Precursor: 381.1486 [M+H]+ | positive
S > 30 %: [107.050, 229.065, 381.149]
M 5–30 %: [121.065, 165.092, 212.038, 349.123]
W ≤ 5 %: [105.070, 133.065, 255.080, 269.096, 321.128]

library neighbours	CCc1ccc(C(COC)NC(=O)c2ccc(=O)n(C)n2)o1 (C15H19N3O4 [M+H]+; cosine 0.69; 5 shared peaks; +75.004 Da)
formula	C18H24N2O5S
fragments	349.123 C17H21N2O4S+, 212.038 C9H10NO3S+, 165.092 C10H13O2+, 121.065 C8H9O+, 107.050 C7H7O+
neutral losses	CH4O (methanol) to 349.123
rdbe	8
smiles	COCc1ccc(C2CCCN2CCOc2ccc(S(N)(=O)=O)cc2)o1
name	4-(2-{2-[5-(methoxymethyl)furan-2-yl]pyrrolidin-1-yl}ethoxy)benzene-1-sulfonamide
instrument	Bruker timsTOF Pro 2
collision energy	20 eV
ccs	186.7
